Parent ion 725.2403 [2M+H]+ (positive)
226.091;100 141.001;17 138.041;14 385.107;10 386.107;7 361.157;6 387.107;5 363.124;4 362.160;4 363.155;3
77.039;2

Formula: C15H18N6O3S
Fragments: 141.001 C6H5O2S+; 138.041 C4H4N5O+
Diagnostic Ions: 77.039 = phenyl
Rdbe: 10
Smiles: CC(C)(C)C(NS(=O)(=O)c1ccccc1)c1nc(-c2nnc[nH]2)no1
Name: N-{2,2-dimethyl-1-[3-(4H-1,2,4-triazol-3-yl)-1,2,4-oxadiazol-5-yl]propyl}benzenesulfonamide
Instrument: Bruker timsTOF Pro 2
Collision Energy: 60 eV
Ccs: 255.2
